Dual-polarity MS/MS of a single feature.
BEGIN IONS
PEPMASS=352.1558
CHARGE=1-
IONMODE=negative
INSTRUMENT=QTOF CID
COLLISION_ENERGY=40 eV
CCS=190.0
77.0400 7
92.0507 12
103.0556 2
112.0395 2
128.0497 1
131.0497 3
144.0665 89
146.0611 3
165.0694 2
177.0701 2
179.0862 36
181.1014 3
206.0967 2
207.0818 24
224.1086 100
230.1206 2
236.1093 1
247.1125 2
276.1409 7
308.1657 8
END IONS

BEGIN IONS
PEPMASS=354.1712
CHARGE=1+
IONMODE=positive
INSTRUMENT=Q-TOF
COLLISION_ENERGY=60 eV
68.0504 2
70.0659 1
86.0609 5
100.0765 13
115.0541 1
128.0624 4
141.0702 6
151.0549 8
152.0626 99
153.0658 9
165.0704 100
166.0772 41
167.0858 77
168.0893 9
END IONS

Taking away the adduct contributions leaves 353.1631 from 352.1558 as [M-H]-; 353.1639 from 354.1712 as [M+H]+.
1. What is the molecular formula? C21H23NO4
2. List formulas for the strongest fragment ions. from the [M-H]- precursor, 224.1086 C15H14NO-, 207.0818 C15H11O-, 179.0862 C14H11-, 144.0665 C6H10NO3-, 92.0507 C6H6N-
3. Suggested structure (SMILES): C1CC(OC)(C(=O)O)CN1C(=O)CC(c1ccccc1)c1ccccc1
